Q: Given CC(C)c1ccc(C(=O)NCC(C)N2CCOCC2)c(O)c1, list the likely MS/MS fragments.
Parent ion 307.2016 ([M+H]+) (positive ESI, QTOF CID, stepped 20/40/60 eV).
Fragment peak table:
mz[163.077] = 100 [C10H11O2+]; mz[220.134] = 83 [C13H18NO2+]; mz[307.202] = 48 [C17H27N2O3+]; mz[148.053] = 19 [C9H8O2+]; mz[120.058] = 10 [C8H8O+]
mz[128.108] = 4 [C7H14NO+]; mz[91.055] = 3 [C7H7+]; mz[119.050] = 3 [C8H7O+]
